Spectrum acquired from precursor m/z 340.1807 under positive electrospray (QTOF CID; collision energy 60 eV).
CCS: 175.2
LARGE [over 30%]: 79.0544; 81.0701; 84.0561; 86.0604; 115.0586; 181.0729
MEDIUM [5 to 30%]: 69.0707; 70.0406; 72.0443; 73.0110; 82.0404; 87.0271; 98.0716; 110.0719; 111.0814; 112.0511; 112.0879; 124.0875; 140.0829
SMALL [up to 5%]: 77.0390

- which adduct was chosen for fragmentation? [M+H]+
- Formula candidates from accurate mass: C13H19F2N9 (+0.8 ppm), C15H25N5O2S (+1.6 ppm), C15H30FNO2S2 (+9.5 ppm), C12H21N9O3 (-9.8 ppm); 32 CHNOPSFCl formulas within 10 ppm
- Assigned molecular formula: C15H25N5O2S
- Which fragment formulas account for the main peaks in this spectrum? 181.0729 C7H9N4O2+, 115.0586 C6H11S+, 86.0604 C4H8NO+, 81.0701 C6H9+, 79.0544 C6H7+
- Can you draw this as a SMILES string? N(CC1(C)CCCS1)C(=O)N1CCOC(c2nncn2CC)C1
- Known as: 2-(4-ethyl-4H-1,2,4-triazol-3-yl)-N-[(2-methylthiolan-2-yl)methyl]morpholine-4-carboxamide
